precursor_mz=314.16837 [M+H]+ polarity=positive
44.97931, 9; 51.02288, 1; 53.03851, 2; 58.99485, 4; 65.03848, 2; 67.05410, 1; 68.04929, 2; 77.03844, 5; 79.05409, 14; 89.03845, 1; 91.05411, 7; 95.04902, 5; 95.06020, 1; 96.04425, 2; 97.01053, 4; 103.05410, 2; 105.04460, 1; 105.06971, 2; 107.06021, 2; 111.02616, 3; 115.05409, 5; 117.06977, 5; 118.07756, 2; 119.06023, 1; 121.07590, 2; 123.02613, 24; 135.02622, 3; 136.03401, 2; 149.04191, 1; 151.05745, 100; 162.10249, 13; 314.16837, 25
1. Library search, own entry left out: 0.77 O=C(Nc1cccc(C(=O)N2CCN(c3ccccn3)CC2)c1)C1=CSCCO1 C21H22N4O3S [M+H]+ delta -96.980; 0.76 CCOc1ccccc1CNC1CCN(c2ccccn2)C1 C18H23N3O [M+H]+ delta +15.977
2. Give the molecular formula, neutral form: C18H23N3S
3. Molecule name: 1-(PYRIDIN-2-YL)-4-[(4,5,6,7-TETRAHYDRO-1-BENZOTHIOPHEN-3-YL)METHYL]PIPERAZINE
4. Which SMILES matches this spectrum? c1ccc(N2CCN(Cc3csc4c3CCCC4)CC2)nc1
5. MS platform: Orbitrap ID-X, MSn scans merged into one pseudo-MS2
6. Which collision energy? NCE 20/30/40/60 merged
